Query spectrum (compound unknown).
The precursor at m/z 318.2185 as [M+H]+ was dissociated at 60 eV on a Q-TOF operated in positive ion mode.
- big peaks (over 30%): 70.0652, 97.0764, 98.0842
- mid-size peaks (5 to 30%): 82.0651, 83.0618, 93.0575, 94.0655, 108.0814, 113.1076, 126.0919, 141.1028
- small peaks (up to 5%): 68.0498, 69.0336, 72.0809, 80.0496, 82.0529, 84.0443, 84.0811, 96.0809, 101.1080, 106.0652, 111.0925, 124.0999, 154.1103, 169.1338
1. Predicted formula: C18H27N3O2
2. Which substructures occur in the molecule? amide, tertiary amine, benzene ring, piperazine
3. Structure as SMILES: CCc1cccc(NC(=O)CN2CCN(C3CCOC3)CC2)c1
